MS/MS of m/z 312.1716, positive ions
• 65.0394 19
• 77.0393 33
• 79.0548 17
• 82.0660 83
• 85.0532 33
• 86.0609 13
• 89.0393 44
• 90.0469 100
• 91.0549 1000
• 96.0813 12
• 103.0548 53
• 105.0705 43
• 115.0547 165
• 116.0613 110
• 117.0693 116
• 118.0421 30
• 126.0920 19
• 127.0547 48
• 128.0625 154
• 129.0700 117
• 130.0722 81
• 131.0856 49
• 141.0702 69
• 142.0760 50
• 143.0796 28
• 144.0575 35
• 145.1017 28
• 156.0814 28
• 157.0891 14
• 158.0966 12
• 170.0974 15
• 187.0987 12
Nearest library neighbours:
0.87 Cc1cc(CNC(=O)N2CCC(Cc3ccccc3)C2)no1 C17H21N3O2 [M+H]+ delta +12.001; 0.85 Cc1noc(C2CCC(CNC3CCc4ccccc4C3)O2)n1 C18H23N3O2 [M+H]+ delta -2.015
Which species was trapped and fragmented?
[M+H]+
Possible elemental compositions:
C16H26NO3P (-2.3 ppm), C18H21N3O2 (+3.0 ppm), C14H27ClFNO3 (-6.5 ppm); 26 CHNOPSFCl formulas within 10 ppm
Deduce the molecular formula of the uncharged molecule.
C18H21N3O2
What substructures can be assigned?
amide, benzene ring, morpholine, imidazole
In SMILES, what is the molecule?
O=C(c1ccc(Cn2ccnc2)cc1)N1CCOCC1C1CC1
Instrument:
Bruker timsTOF Pro 2
Collision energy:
60 eV
Collision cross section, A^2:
187.8
